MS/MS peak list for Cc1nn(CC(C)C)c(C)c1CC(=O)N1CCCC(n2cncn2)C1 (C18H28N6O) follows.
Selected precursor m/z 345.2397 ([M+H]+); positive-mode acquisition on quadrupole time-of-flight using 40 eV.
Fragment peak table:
84.0810;36% = C5H10N+ | 109.0765;37% = C6H9N2+
137.0716;6% = C7H9N2O+ | 165.1395;100% = C10H17N2+
193.1346;27% = C11H17N2O+ | 220.1444;3% = C12H18N3O+
276.2092;2% = C16H26N3O+
Collision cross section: 185.7
